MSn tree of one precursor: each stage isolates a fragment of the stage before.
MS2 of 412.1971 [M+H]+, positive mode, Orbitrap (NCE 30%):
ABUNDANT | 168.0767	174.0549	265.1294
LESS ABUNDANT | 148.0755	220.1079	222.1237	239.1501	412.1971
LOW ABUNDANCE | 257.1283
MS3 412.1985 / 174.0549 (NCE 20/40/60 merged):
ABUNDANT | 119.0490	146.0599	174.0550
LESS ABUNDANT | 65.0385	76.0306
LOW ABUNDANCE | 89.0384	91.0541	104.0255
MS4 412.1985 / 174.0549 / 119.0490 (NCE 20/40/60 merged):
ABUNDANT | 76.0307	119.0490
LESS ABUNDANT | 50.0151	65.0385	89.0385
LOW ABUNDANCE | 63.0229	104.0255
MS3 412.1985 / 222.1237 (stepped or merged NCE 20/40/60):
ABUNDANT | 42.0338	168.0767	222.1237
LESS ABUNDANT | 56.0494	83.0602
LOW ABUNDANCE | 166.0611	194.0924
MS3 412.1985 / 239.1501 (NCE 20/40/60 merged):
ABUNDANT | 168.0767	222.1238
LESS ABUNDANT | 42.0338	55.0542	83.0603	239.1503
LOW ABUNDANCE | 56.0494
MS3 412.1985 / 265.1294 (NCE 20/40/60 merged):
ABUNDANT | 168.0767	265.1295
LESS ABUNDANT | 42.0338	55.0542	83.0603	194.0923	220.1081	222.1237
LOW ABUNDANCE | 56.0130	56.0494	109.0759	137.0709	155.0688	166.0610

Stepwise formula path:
C21H26N5O4+, minus C11H18N4O2 gives C10H8NO2+, minus C2HNO gives C8H7O+
C21H26N5O4+, minus C10H10N2O2 gives C11H16N3O2+
C21H26N5O4+, minus C10H7NO2 gives C11H19N4O2+
C21H26N5O4+, minus C9H9NO gives C12H17N4O3+
Q: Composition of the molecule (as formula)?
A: C21H25N5O4
Q: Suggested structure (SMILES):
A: COc1ccc2cc(C(=O)NC3CCN(c4cn(C)c(=O)n(C)c4=O)CC3)[nH]c2c1
